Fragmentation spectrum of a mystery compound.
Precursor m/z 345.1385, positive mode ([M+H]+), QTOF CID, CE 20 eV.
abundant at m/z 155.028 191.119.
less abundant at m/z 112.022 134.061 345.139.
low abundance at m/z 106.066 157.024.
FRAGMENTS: 191.119 C11H15N2O+; 155.028 C6H7N2OS+; 134.061 C8H8NO+
FORMULA: C17H20N4O2S
SMILES: Cc1csc(CNC(=O)N(Cc2ccc(C(N)=O)cc2)C2CC2)n1
